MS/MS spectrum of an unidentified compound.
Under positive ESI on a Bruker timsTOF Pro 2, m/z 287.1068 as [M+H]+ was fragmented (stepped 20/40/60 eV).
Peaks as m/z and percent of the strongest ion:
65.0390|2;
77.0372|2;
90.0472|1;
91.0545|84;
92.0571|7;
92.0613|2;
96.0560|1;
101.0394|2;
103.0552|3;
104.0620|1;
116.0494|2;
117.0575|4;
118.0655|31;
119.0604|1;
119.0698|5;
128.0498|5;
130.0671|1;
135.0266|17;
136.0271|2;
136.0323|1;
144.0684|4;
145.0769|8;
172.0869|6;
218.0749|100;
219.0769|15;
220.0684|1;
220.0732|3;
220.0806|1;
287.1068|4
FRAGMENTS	218.0749 C11H12N3S+; 118.0655 C8H8N+; 91.0545 C7H7+
DIAGNOSTIC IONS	91.0545 = benzyl/tropylium
FORMULA	C13H14N6S
RDBE	10
SMILES	c1(Cn2cncn2)ccc(CNc2nc(C)ns2)cc1
